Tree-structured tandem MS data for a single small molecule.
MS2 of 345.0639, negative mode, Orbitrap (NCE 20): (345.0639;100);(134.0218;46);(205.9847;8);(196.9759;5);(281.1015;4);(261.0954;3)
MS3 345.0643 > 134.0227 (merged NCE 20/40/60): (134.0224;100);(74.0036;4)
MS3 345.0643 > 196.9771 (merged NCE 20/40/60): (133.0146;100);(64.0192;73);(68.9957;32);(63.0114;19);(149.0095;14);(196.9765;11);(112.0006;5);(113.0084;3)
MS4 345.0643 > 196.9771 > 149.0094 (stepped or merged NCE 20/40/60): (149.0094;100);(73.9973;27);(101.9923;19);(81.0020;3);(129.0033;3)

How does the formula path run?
C13H12F3N4O2S- -(C8H9N3O2S)-> C5H3F3N-
C13H12F3N4O2S- -(C8H10N3)-> C5H2F3NO2S- -(OS)-> C5H2F3NO-
ADDUCT	[M-H]-
FORMULA	C13H13F3N4O2S
SMILES	O=S(=O)(Nc1cnc(CC2CC2)nc1)c1c[nH]c(C(F)(F)F)c1
